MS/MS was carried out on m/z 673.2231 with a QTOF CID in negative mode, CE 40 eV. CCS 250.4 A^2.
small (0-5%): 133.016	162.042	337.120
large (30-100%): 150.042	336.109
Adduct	[2M-H]-
Formula	C15H14F3N5O
Rdbe	10
Groups	benzene ring; pyrazole; pyrimidine; trifluoromethyl
Smiles	CC(CNc1nc(=O)c2cn[nH]c2[nH]1)c1ccc(C(F)(F)F)cc1
